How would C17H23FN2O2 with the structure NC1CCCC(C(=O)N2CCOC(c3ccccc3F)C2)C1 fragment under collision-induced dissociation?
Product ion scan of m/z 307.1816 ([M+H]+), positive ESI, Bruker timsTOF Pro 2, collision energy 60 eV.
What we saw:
79.0544 41 C6H7+
81.0699 100 C6H9+
91.0543 32 C7H7+
103.0547 26 C8H7+
109.0449 54 C7H6F+
118.0653 32 C8H8N+
137.0643 25 C8H8FN+
138.0711 25 C8H9FN+
